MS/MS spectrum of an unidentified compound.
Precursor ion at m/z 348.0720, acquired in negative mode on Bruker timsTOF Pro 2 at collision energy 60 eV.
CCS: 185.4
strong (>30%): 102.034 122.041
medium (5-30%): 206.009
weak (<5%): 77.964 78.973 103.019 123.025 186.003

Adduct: [M-H]-
Neutral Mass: 349.0796
Fragments: 206.009 C7H6F2NO2S-, 102.034 C7H4N-
Formula: C14H17F2NO5S
Rdbe: 6
Smiles: O=C(O)C1(CNS(=O)(=O)c2ccc(C(F)F)cc2)CCOCC1
